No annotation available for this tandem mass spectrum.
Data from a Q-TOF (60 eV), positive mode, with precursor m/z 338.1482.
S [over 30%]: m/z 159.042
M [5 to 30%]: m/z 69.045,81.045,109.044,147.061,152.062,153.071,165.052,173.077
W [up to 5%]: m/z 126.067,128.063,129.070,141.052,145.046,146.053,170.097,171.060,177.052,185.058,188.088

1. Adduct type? [M+H]+
2. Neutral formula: C17H18F3N3O
3. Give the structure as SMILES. O=C(Cn1ccnc1)NC1CCCC1c1ccccc1C(F)(F)F
